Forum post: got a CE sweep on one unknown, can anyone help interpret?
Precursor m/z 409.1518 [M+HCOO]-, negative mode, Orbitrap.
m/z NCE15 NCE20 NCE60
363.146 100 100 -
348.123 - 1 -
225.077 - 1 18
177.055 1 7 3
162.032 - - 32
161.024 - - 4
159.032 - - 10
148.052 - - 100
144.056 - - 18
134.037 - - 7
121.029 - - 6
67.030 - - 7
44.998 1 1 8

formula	C20H20N4O3
smiles	COc1ccc2c(c1)CC(C(=O)NCc1ccnc(-n3ccnc3)c1)CO2
